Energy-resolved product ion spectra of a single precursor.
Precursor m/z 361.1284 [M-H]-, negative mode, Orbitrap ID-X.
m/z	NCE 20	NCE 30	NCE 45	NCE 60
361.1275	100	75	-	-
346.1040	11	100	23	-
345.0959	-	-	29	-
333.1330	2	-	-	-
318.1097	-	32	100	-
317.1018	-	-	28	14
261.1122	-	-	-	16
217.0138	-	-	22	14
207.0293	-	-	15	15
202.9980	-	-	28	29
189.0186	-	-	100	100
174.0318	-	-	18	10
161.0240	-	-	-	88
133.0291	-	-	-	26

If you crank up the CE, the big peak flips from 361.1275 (C19H21O7-) to 189.0186 (C10H5O4-).
Formula	C19H22O7
Name	CU-CPT22
Smiles	CCCCCCOC(=O)c1cc(=O)c(O)c2c(O)c(O)c(OC)cc2c1
